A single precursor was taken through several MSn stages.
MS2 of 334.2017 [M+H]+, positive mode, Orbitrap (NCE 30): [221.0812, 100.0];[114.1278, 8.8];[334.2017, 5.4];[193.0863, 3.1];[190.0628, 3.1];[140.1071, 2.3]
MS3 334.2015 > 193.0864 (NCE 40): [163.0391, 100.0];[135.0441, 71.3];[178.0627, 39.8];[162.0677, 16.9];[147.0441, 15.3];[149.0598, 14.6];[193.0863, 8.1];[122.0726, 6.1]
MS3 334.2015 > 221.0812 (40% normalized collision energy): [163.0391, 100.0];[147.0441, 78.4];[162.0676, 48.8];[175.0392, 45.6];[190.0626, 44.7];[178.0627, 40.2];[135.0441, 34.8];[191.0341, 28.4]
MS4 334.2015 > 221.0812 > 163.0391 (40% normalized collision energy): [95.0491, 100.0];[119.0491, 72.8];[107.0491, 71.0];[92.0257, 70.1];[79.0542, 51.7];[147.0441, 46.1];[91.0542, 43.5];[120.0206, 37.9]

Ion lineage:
C19H28NO4+ -(C8H15NO)-> C11H13O3+
C19H28NO4+ -(C7H15N)-> C12H13O4+ -(C3H6O)-> C9H7O3+
Determine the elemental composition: C19H27NO4. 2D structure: COc1cc(C=CC(=O)N2CCCCCCC2)cc(OC)c1OC. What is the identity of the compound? Cinoctramide.
